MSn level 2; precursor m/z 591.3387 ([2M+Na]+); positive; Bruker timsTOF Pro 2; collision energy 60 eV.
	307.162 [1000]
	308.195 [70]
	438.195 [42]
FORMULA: C14H24N2O4
RDBE: 4
